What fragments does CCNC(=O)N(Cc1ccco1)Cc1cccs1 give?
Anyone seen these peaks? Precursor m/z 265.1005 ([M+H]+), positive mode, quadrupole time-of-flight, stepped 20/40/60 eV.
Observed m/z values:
strong (>30%): 97.011 [C5H5S+] 81.034 [C5H5O+]
medium (5-30%): 110.060 [C6H8NO+] 126.037 [C6H8NS+]
